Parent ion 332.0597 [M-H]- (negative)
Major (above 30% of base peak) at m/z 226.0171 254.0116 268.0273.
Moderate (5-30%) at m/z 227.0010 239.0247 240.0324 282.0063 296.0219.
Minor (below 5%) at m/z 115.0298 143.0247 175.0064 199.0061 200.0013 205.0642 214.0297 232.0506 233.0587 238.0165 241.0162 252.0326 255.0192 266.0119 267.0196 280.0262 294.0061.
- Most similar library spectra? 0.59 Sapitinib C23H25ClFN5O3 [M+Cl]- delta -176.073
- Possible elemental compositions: C14H17F2NO2S2 (+0.3 ppm), C9H18ClF2N5S2 (+2.9 ppm), C16H13ClFN3O2 (-3.2 ppm), C10H21Cl2N3O3S (-3.3 ppm), C14H12ClF4N3 (+4.2 ppm); 41 CHNOPSFCl formulas within 5 ppm
- State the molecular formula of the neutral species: C16H13ClFN3O2
- Key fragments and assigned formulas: 296.0219 C15H7ClN3O2-; 282.0063 C14H5ClN3O2-; 268.0273 C14H7ClN3O-; 266.0119 C14H5ClN3O-
- Identify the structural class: Benzodiazines
- Which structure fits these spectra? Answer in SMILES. COc1cc2ncnc(Nc3ccc(Cl)cc3F)c2cc1OC
- MS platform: Orbitrap ID-X
- Collision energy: 60% (normalized)
